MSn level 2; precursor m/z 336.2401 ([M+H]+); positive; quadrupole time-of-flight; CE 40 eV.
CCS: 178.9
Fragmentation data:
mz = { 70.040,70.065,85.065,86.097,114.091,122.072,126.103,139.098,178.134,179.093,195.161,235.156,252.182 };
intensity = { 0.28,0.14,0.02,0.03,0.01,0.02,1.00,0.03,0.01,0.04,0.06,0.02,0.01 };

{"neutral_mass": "335.2321", "precursor_ion": "C17H30N5O2+", "fragments": "195.161 C10H19N4+; 179.093 C8H11N4O+; 126.103 C6H12N3+; 70.065 C4H8N+; 70.040 C2H4N3+", "diagnostic_ions": "70.065 = pyrrolinium (proline/pyrrolidine immonium)", "formula": "C17H29N5O2", "rdbe": "6", "groups": "amide, pyrrolidine", "smiles": "CCC(C)C(=O)NCC(=O)N1CCCC1c1nncn1CC(C)C", "name": "2-methyl-N-(2-{2-[4-(2-methylpropyl)-4H-1,2,4-triazol-3-yl]pyrrolidin-1-yl}-2-oxoethyl)butanamide"}
